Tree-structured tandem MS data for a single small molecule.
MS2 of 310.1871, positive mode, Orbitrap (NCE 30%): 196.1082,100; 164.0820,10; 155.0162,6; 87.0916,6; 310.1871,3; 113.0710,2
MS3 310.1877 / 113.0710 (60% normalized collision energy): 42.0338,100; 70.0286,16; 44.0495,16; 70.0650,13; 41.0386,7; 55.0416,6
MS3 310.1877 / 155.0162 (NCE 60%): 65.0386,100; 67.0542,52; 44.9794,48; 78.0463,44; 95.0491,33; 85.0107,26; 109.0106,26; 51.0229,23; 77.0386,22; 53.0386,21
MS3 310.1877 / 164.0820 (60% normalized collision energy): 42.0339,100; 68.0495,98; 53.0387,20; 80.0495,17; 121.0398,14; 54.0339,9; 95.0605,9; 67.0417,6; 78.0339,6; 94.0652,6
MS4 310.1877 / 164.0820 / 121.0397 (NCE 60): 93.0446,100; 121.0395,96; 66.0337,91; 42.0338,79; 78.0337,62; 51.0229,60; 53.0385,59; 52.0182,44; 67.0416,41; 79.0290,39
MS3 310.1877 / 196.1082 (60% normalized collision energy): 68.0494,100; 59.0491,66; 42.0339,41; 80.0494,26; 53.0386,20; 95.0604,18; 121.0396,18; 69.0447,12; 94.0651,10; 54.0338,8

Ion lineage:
C14H24N5O3+, minus C9H15N3O2 gives C5H9N2O+
C14H24N5O3+, minus C6H14N2O2 gives C8H10N3O+, minus C2H5N gives C6H5N2O+
C14H24N5O3+, minus C5H10N2O gives C9H14N3O2+
What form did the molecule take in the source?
[M+H]+
Based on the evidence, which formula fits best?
C14H23N5O3
Q: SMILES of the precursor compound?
COCCn1nc(C)c(NC(=O)N2CCNC(=O)C2C)c1C
Compound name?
N-[1-(2-methoxyethyl)-3,5-dimethyl-1H-pyrazol-4-yl]-2-methyl-3-oxopiperazine-1-carboxamide
